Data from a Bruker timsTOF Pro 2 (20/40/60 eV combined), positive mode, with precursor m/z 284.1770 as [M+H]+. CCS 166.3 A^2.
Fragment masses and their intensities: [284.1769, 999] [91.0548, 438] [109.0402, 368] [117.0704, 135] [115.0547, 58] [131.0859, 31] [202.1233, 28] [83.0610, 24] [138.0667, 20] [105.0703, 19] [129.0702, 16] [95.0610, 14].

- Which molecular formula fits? C17H21N3O
- Structure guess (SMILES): c1cccc(CCC2CCCN2C(=O)c2ccnn2C)c1
